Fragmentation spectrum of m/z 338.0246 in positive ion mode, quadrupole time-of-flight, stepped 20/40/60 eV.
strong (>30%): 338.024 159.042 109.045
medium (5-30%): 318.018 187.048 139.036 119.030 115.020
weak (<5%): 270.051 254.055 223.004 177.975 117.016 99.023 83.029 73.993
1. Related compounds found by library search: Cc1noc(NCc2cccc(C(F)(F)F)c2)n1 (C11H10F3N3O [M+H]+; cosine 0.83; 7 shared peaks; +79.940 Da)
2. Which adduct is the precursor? [M+H]+
3. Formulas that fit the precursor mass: C8H7Cl2F2N9 (+1.1 ppm), C11H10F3N3O2S2 (+2.0 ppm), C16H13ClFNS2 (+3.3 ppm), C8H14F2NO7PS (-7.0 ppm), C7H8ClF4N5O4 (-8.2 ppm); 99 CHNOPSFCl formulas within 10 ppm
4. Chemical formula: C11H10F3N3O2S2
5. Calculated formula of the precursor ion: C11H11F3N3O2S2+
6. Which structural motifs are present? sulfonamide; benzene ring; trifluoromethyl
7. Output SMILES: c1c(C(F)(F)F)ccc(C)c1S(=O)(=O)Nc1nnc(C)s1
8. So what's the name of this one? 2-methyl-N-(5-methyl-1,3,4-thiadiazol-2-yl)-5-(trifluoromethyl)benzene-1-sulfonamide
